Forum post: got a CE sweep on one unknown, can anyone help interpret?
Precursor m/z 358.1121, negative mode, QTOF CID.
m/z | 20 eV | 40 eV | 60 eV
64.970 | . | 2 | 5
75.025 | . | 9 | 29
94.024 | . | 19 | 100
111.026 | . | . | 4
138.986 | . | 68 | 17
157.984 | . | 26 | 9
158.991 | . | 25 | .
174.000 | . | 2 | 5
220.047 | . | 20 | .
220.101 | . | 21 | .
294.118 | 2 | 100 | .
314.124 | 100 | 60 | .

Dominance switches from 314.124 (C15H21FNO3S-) to 94.024 (C6H3F-) across the collision energy range.
In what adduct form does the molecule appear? [M-H]-
Peak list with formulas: 314.124 C15H21FNO3S-; 220.101 C9H18NO3S-; 157.984 C6H3FO2S-; 138.986 C6H3O2S-; 94.024 C6H3F-
Anyone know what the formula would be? C16H22FNO5S
Putative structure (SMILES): C(OC1CCN(S(=O)(=O)c2ccc(C(=O)O)c(F)c2)CC1)C(C)C
